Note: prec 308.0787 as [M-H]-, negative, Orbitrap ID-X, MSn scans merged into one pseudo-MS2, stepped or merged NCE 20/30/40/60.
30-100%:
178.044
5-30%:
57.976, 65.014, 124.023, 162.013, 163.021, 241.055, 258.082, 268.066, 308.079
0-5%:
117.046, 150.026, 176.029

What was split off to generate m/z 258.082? CF2
Provide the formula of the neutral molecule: C13H13F2N5S
Compute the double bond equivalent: 9
Which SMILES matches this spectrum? c1(C)sc2ncnc(NCc3nccn3C(F)F)c2c1C
